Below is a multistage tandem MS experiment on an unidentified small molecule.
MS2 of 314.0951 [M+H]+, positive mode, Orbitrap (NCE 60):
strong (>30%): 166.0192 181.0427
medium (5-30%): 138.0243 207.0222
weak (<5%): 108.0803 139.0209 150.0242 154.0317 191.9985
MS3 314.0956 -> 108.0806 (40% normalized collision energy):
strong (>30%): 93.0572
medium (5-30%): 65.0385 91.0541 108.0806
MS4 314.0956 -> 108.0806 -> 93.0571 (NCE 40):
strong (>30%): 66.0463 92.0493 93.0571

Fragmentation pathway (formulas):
C16H16N3O2S+ -(C9H6N2O2S)-> C7H10N+ -(CH3)-> C6H7N+
FORMULA	C16H15N3O2S
SMILES	COc1ccc2nc(NC(=O)Nc3cccc(C)c3)sc2c1
NAME	1-(6-methoxy-1,3-benzothiazol-2-yl)-3-(3-methylphenyl)urea
